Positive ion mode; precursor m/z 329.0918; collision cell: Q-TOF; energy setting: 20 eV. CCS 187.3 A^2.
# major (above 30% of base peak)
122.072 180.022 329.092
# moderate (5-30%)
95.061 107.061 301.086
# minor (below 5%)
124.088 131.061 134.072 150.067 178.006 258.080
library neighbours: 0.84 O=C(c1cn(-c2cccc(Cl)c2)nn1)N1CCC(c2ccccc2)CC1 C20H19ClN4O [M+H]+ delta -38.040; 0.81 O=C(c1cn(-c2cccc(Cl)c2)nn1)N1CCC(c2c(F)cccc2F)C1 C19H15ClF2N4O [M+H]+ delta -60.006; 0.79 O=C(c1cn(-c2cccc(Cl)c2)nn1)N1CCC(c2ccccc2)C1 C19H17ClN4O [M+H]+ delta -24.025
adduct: [M+H]+
candidate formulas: C16H16F3O2P (+1.6 ppm), C15H13ClN6O (+1.8 ppm), C14H26Cl2S2 (-2.4 ppm), C10H21N2O6PS (-3.9 ppm), C7H16F4N4O4S (+5.1 ppm); 84 CHNOPSFCl formulas within 10 ppm
formula: C15H13ClN6O
fragments: 122.072 C6H8N3+, 107.061 C6H7N2+, 95.061 C5H7N2+
smiles: n1nc(C(=O)N2CCc3nc[nH]c3C2)cn1-c1ccc(Cl)cc1
